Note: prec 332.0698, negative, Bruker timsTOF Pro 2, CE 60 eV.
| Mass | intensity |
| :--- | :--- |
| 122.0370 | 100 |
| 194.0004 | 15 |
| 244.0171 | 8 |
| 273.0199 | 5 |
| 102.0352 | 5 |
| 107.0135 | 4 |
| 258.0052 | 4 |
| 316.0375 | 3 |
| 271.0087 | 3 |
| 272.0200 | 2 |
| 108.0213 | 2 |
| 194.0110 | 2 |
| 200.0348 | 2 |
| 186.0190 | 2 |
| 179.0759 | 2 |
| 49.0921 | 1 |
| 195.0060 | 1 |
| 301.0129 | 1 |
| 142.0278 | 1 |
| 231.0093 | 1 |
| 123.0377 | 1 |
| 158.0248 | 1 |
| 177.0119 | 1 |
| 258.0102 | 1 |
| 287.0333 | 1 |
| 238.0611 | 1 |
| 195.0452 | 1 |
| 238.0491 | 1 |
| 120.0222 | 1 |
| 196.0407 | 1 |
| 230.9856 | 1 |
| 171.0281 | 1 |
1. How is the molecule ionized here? [M-H]-
2. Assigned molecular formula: C17H16ClNO4
3. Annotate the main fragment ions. 258.0052 C14H7ClO3-; 194.0004 C9H5ClNO2-; 102.0352 C7H4N-
4. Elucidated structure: COc1cc(OC)cc(C(=O)Nc2cc(Cl)cc3c2OCC3)c1
